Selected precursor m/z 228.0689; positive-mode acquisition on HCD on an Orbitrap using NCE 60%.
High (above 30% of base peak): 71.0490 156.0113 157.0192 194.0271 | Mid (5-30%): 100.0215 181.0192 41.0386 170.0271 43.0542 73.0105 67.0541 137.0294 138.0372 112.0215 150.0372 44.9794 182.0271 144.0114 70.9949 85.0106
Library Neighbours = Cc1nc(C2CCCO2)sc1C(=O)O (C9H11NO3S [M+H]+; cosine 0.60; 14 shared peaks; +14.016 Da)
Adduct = [M+H]+
Neutral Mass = 227.0616
Formula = C10H13NO3S
Groups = carboxylic acid; thiazole
Name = 4-methyl-2-(oxan-3-yl)-1,3-thiazole-5-carboxylic acid
Smiles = Cc1nc(C2CCCOC2)sc1C(=O)O
